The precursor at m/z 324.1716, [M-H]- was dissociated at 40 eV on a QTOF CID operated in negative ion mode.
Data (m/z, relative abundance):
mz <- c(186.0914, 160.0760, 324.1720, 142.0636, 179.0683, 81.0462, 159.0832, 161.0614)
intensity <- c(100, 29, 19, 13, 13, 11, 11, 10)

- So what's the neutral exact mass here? 325.1790
- Single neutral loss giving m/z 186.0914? C7H10N2O
- What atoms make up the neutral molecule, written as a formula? C19H23N3O2
- What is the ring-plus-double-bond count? 10
- Substructures: amide, benzene ring, imidazole
- 2D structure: Cn1cncc1C1CC(NC(=O)c2ccc3c(c2)CCC3)CCO1
